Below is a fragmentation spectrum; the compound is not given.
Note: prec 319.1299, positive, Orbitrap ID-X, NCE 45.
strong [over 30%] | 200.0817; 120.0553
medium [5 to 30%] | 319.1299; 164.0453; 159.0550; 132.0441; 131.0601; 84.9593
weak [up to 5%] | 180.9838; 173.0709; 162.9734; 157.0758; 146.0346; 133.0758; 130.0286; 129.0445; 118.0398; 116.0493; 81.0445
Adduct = [M+H]+
Formula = C17H14N6O
Smiles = Cc1cc(NC(=O)c2ccc3nccn3n2)n(-c2ccccc2)n1
